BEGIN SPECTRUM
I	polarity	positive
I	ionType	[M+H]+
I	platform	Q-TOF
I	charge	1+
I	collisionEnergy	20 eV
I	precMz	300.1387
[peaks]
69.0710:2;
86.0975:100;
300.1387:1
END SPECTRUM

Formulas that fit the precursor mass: C9H20F2N5O2P (-2.8 ppm), C13H21N3O3S (+3.5 ppm), C8H22ClN7OS (+6.4 ppm), C18H21NOS (-9.9 ppm); 31 CHNOPSFCl formulas within 10 ppm. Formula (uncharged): C13H21N3O3S. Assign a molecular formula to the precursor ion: C13H22N3O3S+. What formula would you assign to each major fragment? 86.0975 C5H12N+. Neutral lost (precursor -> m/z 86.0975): C8H10N2O3S. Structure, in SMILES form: C(=O)(Nc1cc(C)cc(S(N)(=O)=O)c1)C(N)C(C)(C)C. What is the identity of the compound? (2S)-2-amino-3,3-dimethyl-N-(3-methyl-5-sulfamoylphenyl)butanamide.
